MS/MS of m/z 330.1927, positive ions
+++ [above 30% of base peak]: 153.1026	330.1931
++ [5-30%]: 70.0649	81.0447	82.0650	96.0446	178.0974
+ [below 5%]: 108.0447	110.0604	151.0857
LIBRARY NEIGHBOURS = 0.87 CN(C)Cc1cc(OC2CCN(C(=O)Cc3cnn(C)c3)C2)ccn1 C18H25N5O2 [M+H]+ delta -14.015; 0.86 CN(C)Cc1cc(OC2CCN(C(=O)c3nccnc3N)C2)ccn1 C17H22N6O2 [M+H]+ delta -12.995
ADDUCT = [M+H]+
FORMULA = C17H23N5O2
PRECURSOR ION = C17H24N5O2+
FRAGMENTS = 178.0974 C9H12N3O+; 153.1026 C8H13N2O+; 96.0446 C5H6NO+; 81.0447 C4H5N2+; 70.0649 C4H8N+
SMILES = CN(C)Cc1cc(OC2CCN(C(=O)Cn3cccn3)C2)ccn1
INSTRUMENT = Bruker timsTOF Pro 2
COLLISION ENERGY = 20/40/60 eV combined
CCS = 166.4
